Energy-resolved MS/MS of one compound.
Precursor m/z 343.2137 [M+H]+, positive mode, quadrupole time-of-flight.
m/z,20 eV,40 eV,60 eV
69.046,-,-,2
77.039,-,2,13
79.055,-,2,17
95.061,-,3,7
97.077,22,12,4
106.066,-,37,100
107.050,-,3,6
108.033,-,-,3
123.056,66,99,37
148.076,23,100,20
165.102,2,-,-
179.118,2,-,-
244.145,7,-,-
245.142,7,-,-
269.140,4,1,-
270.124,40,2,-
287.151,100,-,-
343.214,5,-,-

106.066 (C7H8N+) becomes the base peak at high energy, while 287.151 (C15H19N4O2+) holds that role at low energy.
Question: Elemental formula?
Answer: C19H26N4O2
Question: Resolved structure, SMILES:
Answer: CCc1c(C(=O)NCc2cccc(NC(C)=O)c2)cnn1C(C)(C)C
